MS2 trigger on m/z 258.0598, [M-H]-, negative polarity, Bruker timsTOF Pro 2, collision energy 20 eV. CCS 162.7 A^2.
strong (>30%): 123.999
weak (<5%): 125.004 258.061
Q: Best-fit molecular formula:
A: C14H13NO2S
Q: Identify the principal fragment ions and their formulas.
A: 123.999 C6H4OS-
Q: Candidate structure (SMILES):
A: NC(=O)c1ccc(CSc2ccc(O)cc2)cc1
